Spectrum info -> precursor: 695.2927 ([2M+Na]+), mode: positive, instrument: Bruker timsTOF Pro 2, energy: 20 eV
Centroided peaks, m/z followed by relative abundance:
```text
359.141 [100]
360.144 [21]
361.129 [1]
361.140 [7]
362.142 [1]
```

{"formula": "C17H24N2O3S", "precursor_ion": "C34H48N4NaO6S2+"}
